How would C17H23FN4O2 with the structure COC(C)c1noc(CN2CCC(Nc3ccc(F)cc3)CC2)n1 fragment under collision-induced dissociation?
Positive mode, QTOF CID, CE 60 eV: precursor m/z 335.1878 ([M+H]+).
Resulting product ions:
No.;mz;Abund
1;70.066;4
2;77.039;5
3;84.081;5
4;95.030;9
5;96.081;9
6;103.055;11
7;109.045;41
8;112.056;12
9;122.041;6
10;124.056;16
11;135.049;44
12;136.056;100
13;143.074;5
14;144.081;40
15;147.061;6
16;148.056;65
17;149.064;70
18;162.072;11
19;164.088;88
20;166.103;3
